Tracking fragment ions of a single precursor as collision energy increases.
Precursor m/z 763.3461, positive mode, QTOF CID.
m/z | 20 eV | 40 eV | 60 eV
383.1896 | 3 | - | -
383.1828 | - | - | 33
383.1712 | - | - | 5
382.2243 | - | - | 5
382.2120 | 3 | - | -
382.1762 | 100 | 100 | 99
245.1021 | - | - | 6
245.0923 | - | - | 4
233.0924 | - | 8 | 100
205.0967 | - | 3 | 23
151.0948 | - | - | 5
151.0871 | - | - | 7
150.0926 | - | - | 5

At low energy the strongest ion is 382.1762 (C21H24N3O4+), but at high energy 233.0924 (C12H13N2O3+) outgrows it.
- How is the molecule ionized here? [2M+H]+
- Which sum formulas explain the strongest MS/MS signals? 382.1762 C21H24N3O4+, 233.0924 C12H13N2O3+, 205.0967 C11H13N2O2+
- What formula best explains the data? C21H23N3O4
- SMILES: CCOc1ccc(N2CC(C(=O)Nc3cnc4c(c3)COCC4)CC2=O)cc1
- Which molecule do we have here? 1-(4-ethoxyphenyl)-5-oxo-N-{5H,7H,8H-pyrano[4,3-b]pyridin-3-yl}pyrrolidine-3-carboxamide
